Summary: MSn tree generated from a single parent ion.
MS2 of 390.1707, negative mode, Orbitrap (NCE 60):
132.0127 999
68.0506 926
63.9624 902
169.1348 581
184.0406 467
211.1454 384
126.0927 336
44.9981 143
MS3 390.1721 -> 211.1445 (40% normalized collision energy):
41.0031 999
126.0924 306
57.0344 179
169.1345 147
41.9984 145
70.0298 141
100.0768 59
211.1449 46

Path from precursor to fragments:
C16H28N3O6S- -(C5H9NO4S)-> C11H19N2O2-
Precursor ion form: [M+HCOO]-. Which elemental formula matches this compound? C15H27N3O4S. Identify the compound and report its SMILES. CC(C)N1C(=O)CN(C(=O)CC2(C)CCS(=O)(=O)N2)CC1(C)C.
